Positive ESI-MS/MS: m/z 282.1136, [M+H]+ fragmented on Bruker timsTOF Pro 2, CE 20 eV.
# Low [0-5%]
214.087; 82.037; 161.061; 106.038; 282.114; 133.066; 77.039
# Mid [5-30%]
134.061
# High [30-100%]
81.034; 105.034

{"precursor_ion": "C17H16NO3+", "diagnostic_ions": "105.034 = benzoyl", "formula": "C17H15NO3", "rdbe": "11", "groups": "amide; benzene ring; furan", "smiles": "O=C(c1ccccc1)N(Cc1ccco1)Cc1ccco1"}
